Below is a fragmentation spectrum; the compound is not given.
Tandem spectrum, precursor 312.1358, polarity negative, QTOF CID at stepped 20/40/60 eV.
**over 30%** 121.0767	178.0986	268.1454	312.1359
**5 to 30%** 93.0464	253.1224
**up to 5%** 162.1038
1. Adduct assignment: [M-H]-
2. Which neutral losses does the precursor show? CO2 (carbon dioxide) to 268.1454
3. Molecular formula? C17H19N3O3
4. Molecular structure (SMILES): c1cc(C(=O)O)ccc1CN(C)C(=O)c1cncnc1C(C)C
